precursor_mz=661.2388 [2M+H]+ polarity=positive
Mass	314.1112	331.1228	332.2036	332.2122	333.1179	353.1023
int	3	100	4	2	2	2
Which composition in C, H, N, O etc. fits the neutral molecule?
C16H18N4O2S
Deduce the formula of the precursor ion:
C32H37N8O4S2+
Instrument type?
Bruker timsTOF Pro 2
Energy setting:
20 eV
CCS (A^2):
243.6
